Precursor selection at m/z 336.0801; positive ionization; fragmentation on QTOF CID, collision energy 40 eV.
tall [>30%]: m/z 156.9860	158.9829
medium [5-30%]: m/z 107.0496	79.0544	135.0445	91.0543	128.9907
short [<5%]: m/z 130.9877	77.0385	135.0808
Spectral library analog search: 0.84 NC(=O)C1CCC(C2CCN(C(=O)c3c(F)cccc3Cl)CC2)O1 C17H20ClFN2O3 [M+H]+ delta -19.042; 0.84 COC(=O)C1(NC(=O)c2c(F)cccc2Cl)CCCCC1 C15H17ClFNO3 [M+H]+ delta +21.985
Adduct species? [M+H]+
Which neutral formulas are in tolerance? C17H15ClFNO3 (+1.1 ppm), C10H18ClN7S2 (-7.6 ppm), C14H19ClFNO3S (-8.9 ppm); 89 CHNOPSFCl formulas within 10 ppm
What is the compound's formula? C17H15ClFNO3
Identify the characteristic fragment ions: 91.0543 = benzyl/tropylium
Structure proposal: Clc1ccc(F)c(C(=O)NC(C(=O)OCC)c2ccccc2)c1
